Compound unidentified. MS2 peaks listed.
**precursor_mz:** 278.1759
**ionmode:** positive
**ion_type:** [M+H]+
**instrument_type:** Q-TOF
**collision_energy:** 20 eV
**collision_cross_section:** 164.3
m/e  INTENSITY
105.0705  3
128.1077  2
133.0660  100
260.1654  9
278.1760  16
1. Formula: C16H23NO3
2. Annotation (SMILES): CCc1ccccc1C(=O)NCC(CO)C1CCOC1
